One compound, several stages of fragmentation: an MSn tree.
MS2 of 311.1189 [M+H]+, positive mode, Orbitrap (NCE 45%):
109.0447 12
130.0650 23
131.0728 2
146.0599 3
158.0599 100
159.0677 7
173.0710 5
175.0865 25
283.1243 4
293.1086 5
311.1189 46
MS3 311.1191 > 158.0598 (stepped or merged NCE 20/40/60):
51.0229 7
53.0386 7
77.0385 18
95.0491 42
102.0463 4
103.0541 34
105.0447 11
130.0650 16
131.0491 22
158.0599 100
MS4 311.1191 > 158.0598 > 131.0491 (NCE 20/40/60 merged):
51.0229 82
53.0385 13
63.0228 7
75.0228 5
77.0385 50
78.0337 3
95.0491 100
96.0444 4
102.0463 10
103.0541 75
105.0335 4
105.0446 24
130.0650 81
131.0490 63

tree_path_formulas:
C18H16FN2O2+ -(C8H8FNO)-> C10H8NO+ -(CHN)-> C9H7O+
Which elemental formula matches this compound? C18H15FN2O2. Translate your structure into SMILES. O=C(Cc1ccc(F)cc1)NCc1ccc(-c2ccoc2)nc1.
